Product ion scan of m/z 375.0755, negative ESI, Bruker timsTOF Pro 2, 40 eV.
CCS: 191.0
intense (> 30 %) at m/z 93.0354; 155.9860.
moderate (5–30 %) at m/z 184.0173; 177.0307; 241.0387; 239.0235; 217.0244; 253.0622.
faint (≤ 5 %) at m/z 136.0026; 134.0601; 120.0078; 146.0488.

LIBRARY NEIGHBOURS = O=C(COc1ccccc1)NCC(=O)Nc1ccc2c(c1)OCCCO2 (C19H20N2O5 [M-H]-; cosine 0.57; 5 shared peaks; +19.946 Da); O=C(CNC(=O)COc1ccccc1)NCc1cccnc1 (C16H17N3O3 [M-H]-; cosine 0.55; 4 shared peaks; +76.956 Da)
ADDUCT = [M-H]-
FORMULA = C18H17ClN2O5
FRAGMENTS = 241.0387 C10H10ClN2O3-, 239.0235 C10H8ClN2O3-, 217.0244 C10H5N2O4-, 184.0173 C8H7ClNO2-, 177.0307 C8H5N2O3-, 155.9860 C6H3ClNO2-, 93.0354 C6H5O-
SMILES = O=C(COc1ccccc1)NCC(=O)Nc1cc2c(cc1Cl)OCCO2
NAME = N-{[(7-chloro-2,3-dihydro-1,4-benzodioxin-6-yl)carbamoyl]methyl}-2-phenoxyacetamide
